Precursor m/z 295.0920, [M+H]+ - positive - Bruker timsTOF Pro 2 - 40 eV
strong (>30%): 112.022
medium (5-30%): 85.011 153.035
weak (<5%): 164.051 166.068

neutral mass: 294.0838
formula: C14H15FN2O2S
rdbe: 8
groups: carboxylic acid; tertiary amine; benzene ring; thiazole; aryl fluoride
smiles: Cc1ncsc1CN(C)Cc1ccc(F)cc1C(=O)O
